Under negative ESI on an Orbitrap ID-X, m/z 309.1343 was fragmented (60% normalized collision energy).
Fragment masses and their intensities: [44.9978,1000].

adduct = [M+HCOO]-
formula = C15H20O4
smiles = C1(C)C(=O)OC2C3=C(C)C(=O)CCC3(C)CCC12O
